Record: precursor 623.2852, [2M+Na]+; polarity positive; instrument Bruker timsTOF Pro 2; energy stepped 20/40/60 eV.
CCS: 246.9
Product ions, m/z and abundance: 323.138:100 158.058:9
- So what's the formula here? C17H20N2O3
- Give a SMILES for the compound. COC(C(=O)NCc1c(C)cc(C)[nH]c1=O)c1ccccc1
